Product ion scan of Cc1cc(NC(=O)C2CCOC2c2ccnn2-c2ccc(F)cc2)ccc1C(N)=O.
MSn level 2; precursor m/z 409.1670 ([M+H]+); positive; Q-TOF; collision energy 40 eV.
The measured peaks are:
high (>30%): 160.0398 [C9H6NO2+]
mid (5-30%): 132.0445 [C8H6NO+],134.0604 [C8H8NO+],177.0663 [C9H9N2O2+],233.1083 [C13H14FN2O+]
low (<5%): 149.0709 [C8H9N2O+],163.0674 [C9H8FN2+],203.0985 [C12H12FN2+],215.0986 [C13H12FN2+],392.1401 [C22H19FN3O3+]
Ion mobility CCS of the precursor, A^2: 188.0
